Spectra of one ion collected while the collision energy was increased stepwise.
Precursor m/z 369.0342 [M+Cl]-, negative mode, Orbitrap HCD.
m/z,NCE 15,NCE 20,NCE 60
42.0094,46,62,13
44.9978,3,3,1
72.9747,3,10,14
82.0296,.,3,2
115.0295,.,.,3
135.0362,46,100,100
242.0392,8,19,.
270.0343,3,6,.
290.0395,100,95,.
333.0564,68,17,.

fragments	333.0564 C13H10FN6O2S-; 72.9747 C2HOS-
formula	C13H11FN6O2S
smiles	Cc1cc(NC(=O)CSc2nnnn2-c2ccccc2F)no1
